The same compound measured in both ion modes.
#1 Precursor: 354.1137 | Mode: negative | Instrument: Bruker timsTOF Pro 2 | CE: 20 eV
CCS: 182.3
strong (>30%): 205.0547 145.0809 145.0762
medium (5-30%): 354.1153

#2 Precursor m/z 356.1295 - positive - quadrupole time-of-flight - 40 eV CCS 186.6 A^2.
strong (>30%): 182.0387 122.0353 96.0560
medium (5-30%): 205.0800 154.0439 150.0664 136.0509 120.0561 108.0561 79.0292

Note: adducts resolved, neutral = 355.1210 from 354.1137 as [M-H]-; 355.1222 from 356.1295 as [M+H]+.
formula: C16H17N7OS
fragments: from the [M-H]- precursor, 205.0547 C9H9N4S-
smiles: Cc1ccc(-n2nnnc2SC(C)C(=O)Nc2ncccn2)c(C)c1
